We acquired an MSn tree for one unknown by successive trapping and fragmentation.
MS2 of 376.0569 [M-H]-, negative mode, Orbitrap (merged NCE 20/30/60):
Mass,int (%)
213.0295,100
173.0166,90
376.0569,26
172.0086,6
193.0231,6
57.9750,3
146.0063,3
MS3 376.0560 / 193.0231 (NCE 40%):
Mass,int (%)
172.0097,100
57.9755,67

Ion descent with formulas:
C17H12F2N3O3S-, minus C8H6FNO3 gives C9H6FN2S-
Predicted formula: C17H13F2N3O3S. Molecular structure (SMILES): Cc1cc(C(F)F)nc2sc(C(=O)Nc3ccc4c(c3)OCO4)c(N)c12.
